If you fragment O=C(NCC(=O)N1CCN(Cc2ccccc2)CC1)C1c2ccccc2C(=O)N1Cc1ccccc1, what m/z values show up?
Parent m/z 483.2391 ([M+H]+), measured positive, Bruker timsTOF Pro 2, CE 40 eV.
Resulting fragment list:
85.0758 : 4 (C4H9N2+)
91.0541 : 100 (C7H7+)
175.1232 : 3 (C11H15N2+)
177.1391 : 37 (C11H17N2+)
181.1016 : 12
222.0918 : 36 (C15H12NO+)
232.1436 : 4 (C13H18N3O+)
234.1600 : 6 (C13H20N3O+)
250.0869 : 4 (C16H12NO2+)
CCS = 206.5
